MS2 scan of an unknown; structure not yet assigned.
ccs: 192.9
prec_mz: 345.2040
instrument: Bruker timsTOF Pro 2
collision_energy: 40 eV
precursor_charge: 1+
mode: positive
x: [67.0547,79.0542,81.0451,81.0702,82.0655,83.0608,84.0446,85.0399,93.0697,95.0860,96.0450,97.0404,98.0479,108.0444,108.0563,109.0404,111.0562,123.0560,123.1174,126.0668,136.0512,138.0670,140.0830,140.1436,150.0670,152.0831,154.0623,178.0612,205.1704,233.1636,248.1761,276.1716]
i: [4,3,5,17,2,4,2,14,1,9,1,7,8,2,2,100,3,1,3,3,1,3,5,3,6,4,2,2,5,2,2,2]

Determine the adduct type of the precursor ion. [M+H]+. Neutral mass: 344.1961. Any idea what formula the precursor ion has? C17H25N6O2+. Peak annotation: 109.0404 C5H5N2O+; 97.0404 C4H5N2O+; 95.0860 C7H11+; 85.0399 C3H5N2O+; 81.0702 C6H9+. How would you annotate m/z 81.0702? C6H9+. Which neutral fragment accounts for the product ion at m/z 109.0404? C12H20N4O. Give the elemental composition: C17H24N6O2. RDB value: 9. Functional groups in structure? amide. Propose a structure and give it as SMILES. Cc1nnc(Cn2nnc(C(=O)NCCC3CC4CCC3C4)c2C)o1.
